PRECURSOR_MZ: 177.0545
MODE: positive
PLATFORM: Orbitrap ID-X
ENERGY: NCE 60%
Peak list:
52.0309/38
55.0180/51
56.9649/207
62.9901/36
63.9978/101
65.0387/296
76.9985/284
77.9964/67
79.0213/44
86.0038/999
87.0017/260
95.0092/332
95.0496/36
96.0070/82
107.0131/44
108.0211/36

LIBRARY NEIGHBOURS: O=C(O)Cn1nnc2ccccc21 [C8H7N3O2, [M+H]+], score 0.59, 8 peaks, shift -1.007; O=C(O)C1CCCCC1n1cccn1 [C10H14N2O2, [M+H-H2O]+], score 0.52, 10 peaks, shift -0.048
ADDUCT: [M+H-H2O]+
CANDIDATE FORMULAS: C8H12F2OS (+0.5 ppm), C10H10O4 (-0.6 ppm), C5H11ClN4O2 (+3.8 ppm)
FORMULA: C10H10O4
FRAGMENTS: 108.0211 C6H4O2+; 107.0131 C6H3O2+; 95.0496 C6H7O+; 65.0387 C5H5+; 55.0180 C3H3O+
GROUPS: carboxylic acid, benzene ring
SMILES: C1CCOc2cccc(C(=O)O)c2O1
